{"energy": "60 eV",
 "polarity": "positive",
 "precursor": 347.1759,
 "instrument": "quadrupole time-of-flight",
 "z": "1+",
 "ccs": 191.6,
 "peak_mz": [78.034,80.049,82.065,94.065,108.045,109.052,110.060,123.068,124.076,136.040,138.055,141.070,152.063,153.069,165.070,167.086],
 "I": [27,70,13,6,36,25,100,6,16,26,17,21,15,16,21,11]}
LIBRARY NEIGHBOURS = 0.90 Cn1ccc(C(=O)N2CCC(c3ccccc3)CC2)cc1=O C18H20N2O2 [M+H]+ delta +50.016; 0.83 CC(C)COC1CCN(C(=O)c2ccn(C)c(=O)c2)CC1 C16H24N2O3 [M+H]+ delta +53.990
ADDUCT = [M+H]+
CANDIDATE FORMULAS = C16H28Cl2N4 (-1.4 ppm), C22H22N2O2 (+1.4 ppm), C19H23FN2O3 (-1.9 ppm), C11H28ClFN6OS (-9.1 ppm), C14H29F2O5P (-9.9 ppm); 55 CHNOPSFCl formulas within 10 ppm
FORMULA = C22H22N2O2
SMILES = Cn1ccc(C(=O)N2CCC(c3cccc4ccccc34)CC2)cc1=O
